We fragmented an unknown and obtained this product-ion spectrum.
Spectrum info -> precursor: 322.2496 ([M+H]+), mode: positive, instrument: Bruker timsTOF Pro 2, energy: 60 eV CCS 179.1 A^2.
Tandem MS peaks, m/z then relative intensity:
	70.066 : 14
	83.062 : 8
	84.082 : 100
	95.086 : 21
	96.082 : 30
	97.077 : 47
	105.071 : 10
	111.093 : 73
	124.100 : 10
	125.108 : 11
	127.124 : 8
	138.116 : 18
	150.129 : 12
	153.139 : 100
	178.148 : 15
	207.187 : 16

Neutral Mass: 321.2416
Precursor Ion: C18H32N3O2+
Fragments: 153.139 C9H17N2+; 111.093 C6H11N2+; 97.077 C5H9N2+; 96.082 C6H10N+; 84.082 C5H10N+
Formula: C18H31N3O2
Rdbe: 5
Groups: amide, tertiary amine, piperazine, morpholine
Smiles: CC(C(=O)N1CCOCC1)N1CCN(CC2CC=CCC2)CC1
Name: 2-{4-[(cyclohex-3-en-1-yl)methyl]piperazin-1-yl}-1-(morpholin-4-yl)propan-1-one
